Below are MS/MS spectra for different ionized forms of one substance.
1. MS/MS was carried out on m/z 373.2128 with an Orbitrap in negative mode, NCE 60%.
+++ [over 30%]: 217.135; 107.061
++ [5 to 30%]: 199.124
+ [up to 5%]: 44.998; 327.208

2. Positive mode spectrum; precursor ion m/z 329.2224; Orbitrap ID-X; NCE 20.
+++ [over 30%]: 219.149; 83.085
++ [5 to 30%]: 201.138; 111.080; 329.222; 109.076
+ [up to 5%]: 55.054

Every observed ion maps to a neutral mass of 328.2146 from 373.2128 as [M+HCOO]-, 328.2151 from 329.2224 as [M+H]+.
{"formula": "C20H28N2O2", "fragments": "from the [M+H]+ precursor, 219.149 C13H19N2O+; 201.138 C13H17N2+; 111.080 C7H11O+; 109.076 C6H9N2+; 83.085 C6H11+", "smiles": "O=C(Nc1ccccc1NC(=O)C1CCCCC1)C1CCCCC1"}
